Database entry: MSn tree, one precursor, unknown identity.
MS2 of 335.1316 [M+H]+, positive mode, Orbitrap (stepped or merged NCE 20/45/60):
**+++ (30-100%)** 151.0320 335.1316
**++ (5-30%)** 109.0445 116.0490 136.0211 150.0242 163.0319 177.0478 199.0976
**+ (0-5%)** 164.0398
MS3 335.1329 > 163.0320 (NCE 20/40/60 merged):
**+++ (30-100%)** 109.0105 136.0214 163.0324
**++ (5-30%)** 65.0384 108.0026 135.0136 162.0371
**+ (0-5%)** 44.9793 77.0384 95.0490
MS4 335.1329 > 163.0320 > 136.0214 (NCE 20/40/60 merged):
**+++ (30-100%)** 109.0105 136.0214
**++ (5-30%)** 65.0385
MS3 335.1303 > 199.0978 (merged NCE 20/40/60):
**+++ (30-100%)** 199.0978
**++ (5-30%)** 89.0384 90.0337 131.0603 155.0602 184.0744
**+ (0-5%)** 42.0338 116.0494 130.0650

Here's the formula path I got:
C19H19N4S+ -(C11H12N2)-> C8H7N2S+ -(CHN)-> C7H6NS+
formula: C19H18N4S
smiles: N#Cc1ccc(CN2CCN(c3nc4ccccc4s3)CC2)cc1
